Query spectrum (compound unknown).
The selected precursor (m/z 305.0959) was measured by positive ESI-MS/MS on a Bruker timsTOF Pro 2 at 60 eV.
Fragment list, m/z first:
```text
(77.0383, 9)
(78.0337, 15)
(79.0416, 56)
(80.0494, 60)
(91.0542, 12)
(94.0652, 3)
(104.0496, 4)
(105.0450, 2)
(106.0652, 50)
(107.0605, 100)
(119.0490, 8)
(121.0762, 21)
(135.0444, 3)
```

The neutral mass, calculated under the [M+H]+ assumption, is 305.0959 - 1.0073 = 304.0886 Da.
Accurate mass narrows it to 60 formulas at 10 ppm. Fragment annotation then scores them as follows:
C13H10F2N6O +0.7 ppm, 100%
C8H16N8OS2 -0.7 ppm, 100%
C15H16N2O3S +1.5 ppm, 100%
On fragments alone C15H16N2O3S and C13H10F2N6O are a draw. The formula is C15H16N2O3S (+1.5 ppm, RDBE 9).
How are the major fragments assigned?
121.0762 C7H9N2+, loss of C8H8O3S
107.0605 C6H7N2+, loss of C9H10O3S
106.0652 C7H8N+, loss of C8H9NO3S
91.0542 C7H7+, loss of C8H10N2O3S; benzyl/tropylium
80.0494 C5H6N+, loss of C10H11NO3S
79.0416 C5H5N+, loss of C10H12NO3S
78.0337 C5H4N+, loss of C10H13NO3S
Parts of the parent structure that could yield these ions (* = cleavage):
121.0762 *NC(C)c1cccnc1
107.0605 *NC(*)c1cccnc1
106.0652 *C(C)c1cccnc1
80.0494 *c1cccnc1
This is N-[1-(pyridin-3-yl)ethyl]-2,3-dihydro-1-benzofuran-5-sulfonamide (C15H16N2O3S): O=S(=O)(NC(C)c1cccnc1)c1ccc2c(c1)CCO2
